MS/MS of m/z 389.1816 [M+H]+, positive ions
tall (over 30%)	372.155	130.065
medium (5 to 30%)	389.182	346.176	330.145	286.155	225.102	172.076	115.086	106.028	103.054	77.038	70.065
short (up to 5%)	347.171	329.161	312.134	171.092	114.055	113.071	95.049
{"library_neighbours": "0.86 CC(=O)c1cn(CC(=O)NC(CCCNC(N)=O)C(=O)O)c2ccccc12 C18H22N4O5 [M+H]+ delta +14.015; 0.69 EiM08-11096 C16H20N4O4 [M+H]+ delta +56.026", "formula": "C19H24N4O5", "fragments": "372.155 C19H22N3O5+, 346.176 C18H24N3O4+, 330.145 C17H20N3O4+, 286.155 C16H20N3O2+, 225.102 C14H13N2O+, 172.076 C11H10NO+, 130.065 C9H8N+, 70.065 C4H8N+", "neutral_losses": "H3N (ammonia) to 372.155; CHNO (isocyanic acid) to 346.176", "diagnostic_ions": "130.065 = indolylmethyl (quinolinium), 77.038 = phenyl", "rdbe": "10", "class": "Amino acids, peptides, and analogues", "smiles": "CC(=O)c1cn(CCC(=O)NC(CCCNC(N)=O)C(=O)O)c2ccccc12", "instrument": "Orbitrap ID-X, MSn scans merged into one pseudo-MS2", "collision_energy": "merged NCE 15/20/40/60"}
